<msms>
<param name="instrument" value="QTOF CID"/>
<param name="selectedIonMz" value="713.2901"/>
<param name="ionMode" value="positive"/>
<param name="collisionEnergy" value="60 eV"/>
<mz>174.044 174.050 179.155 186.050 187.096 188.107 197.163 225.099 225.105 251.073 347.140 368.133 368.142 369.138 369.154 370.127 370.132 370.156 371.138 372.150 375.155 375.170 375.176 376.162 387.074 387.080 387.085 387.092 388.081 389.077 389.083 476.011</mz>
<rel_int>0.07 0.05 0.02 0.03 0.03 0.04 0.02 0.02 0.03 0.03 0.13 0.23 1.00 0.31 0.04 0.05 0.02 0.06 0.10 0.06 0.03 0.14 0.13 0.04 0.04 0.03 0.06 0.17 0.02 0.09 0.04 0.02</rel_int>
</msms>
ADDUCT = [2M+Na]+
FORMULA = C18H23N3O2S
FRAGMENTS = 188.107 C12H14NO+
SMILES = Cc1ccc(-c2nc(CCNC(=O)NC3CCSCC3)co2)cc1
